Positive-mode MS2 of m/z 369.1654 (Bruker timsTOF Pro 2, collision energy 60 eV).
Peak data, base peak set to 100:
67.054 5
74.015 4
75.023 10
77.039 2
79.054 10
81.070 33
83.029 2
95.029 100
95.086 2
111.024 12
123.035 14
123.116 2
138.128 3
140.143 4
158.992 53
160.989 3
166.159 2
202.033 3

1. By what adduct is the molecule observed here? [M+H]+
2. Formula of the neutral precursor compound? C18H25FN2O3S
3. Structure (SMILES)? CC(NS(=O)(=O)c1ccccc1F)C(=O)N1C(C)CC2CCCCC21
